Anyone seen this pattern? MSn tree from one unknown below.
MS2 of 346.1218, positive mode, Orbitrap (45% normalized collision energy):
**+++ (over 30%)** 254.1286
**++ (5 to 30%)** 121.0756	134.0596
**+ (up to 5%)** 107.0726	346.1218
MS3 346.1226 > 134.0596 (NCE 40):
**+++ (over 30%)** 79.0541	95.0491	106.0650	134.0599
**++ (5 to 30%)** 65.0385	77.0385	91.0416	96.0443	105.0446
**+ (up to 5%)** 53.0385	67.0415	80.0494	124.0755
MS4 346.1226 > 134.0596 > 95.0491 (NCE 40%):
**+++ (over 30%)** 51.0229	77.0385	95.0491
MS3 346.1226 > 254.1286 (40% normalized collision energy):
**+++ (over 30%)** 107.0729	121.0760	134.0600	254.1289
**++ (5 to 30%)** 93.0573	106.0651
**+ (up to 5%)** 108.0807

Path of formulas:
C17H20N3O3S+ -(C9H12N2O2S)-> C8H8NO+ -(C2HN)-> C6H7O+
C17H20N3O3S+ -(C2H4O2S)-> C15H16N3O+
Ion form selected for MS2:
[M+H]+
Give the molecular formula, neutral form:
C17H19N3O3S
Structure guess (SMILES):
Cc1ccc(CC(=O)Nc2cccc(N3CCCS3(=O)=O)c2)cn1
